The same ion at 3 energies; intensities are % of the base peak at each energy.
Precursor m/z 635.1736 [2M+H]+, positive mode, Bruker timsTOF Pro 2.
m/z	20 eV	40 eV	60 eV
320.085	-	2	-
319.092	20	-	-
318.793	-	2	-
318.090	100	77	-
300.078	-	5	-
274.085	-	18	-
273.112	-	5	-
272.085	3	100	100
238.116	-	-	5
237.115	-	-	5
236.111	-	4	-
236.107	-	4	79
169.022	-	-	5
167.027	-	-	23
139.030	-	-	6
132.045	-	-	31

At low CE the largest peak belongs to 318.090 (C17H17ClNO3+); by high CE, 272.085 (C16H15ClNO+) is largest.
fragments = 318.090 C17H17ClNO3+; 272.085 C16H15ClNO+; 236.107 C16H14NO+; 167.027 C9H8ClO+; 132.045 C8H6NO+
formula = C17H16ClNO3
smiles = Cc1cc(Cl)c(C(=O)Nc2cccc(CC(=O)O)c2)cc1C
